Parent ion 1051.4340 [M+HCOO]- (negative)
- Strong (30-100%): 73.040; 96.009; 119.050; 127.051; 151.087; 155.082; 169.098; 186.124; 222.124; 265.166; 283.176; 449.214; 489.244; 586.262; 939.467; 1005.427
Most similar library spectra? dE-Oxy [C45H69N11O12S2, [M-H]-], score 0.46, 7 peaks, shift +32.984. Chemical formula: C43H66N12O12S2. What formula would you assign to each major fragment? 222.124 C11H16N3O2-, 186.124 C8H16N3O2-, 73.040 C2H5N2O-. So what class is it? Organic acids and derivatives > Carboxylic acids and derivatives > Amino acids, peptides, and analogues. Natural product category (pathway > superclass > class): Amino acids and Peptides > Oligopeptides. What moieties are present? amide; lactam; phenol; primary amine; benzene ring; pyrrolidine. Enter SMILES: CCC(C)C1NC(=O)C(Cc2ccc(O)cc2)NC(=O)C(N)CSSCC(C(=O)N2CCCC2C(=O)NC(CC(C)C)C(=O)NCC(N)=O)NC(=O)C(CC(N)=O)NC(=O)C(CCC(N)=O)NC1=O. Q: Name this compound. oxystin. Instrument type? Orbitrap ID-X. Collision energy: stepped or merged NCE 15/20/60.
